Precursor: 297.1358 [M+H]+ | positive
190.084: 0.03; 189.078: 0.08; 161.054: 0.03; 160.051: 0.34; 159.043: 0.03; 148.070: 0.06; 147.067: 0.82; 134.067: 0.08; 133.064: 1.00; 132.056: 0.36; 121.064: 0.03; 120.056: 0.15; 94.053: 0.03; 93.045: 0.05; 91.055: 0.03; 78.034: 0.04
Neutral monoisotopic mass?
296.1273
Formula:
C16H16N4O2
Which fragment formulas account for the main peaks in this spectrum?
147.067 C7H7N4+, 133.064 C9H9O+, 132.056 C7H6N3+
2D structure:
Cc1ccccc1OCC(=O)NCc1nnc2ccccn12
What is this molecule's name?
2-(2-methylphenoxy)-N-({[1,2,4]triazolo[4,3-a]pyridin-3-yl}methyl)acetamide
MS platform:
Bruker timsTOF Pro 2
CE:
40 eV
Collision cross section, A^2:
167.9
